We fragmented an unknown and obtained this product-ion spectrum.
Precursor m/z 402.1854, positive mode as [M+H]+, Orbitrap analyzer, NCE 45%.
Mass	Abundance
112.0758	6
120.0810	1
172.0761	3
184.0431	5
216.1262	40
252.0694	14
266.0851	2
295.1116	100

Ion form [M+H]+; neutral M computed as 402.1854 - 1.0073 = 401.1781.
Of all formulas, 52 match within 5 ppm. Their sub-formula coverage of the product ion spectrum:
C14H27N9OS2 +0.3 ppm, 100%
C19H21F2N7O +1.4 ppm, 100%
C16H22F3N7O2 -1.5 ppm, 100%
C21H27N3O3S +2.0 ppm, 100%
C13H23N9O6 +2.5 ppm, 100%
On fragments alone C21H27N3O3S and C13H23N9O6 are a draw. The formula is C21H27N3O3S (+2.0 ppm, RDBE 10).
Peak-by-peak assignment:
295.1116 C14H19N2O3S+, loss of C7H9N
252.0694 C12H14NO3S+, loss of C9H14N2
216.1262 C13H16N2O+, loss of C8H12NO2S
184.0431 C8H10NO2S+, loss of C13H18N2O
172.0761 C11H10NO+, loss of C10H18N2O2S
112.0758 C6H10NO+, loss of C15H18N2O2S
We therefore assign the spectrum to Cc1cccc(CCN2CCC(C(=O)c3ccc(NS(C)(=O)=O)cc3)CC2)n1, a compound of formula C21H27N3O3S.
Into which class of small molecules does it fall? Organic oxygen compounds > Organooxygen compounds > Carbonyl compounds
